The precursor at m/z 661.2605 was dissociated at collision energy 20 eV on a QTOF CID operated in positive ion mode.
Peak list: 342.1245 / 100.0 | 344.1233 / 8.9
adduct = [2M+Na]+
neutral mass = 319.1354
formula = C16H21N3O2S
fragments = 342.1245 C16H21N3NaO2S+
